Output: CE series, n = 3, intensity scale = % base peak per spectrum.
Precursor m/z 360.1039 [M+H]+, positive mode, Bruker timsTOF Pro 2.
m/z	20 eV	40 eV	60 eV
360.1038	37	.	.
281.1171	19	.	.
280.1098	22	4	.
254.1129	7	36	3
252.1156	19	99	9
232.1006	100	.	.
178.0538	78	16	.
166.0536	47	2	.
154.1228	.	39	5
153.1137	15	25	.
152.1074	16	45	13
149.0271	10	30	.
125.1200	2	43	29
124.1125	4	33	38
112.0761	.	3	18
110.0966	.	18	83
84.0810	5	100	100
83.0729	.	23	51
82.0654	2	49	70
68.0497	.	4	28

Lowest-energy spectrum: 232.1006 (C10H18NO3S+) on top. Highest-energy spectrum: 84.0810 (C5H10N+) on top.
Which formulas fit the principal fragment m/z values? 280.1098 C15H19ClNO2+, 252.1156 C14H19ClNO+, 232.1006 C10H18NO3S+, 178.0538 C6H12NO3S+, 166.0536 C5H12NO3S+, 154.1228 C9H16NO+, 153.1137 C9H15NO+, 152.1074 C9H14NO+. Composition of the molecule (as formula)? C16H22ClNO4S. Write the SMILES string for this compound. CC(C)(C(=O)N1CCC(Oc2ccccc2Cl)CC1)S(C)(=O)=O.
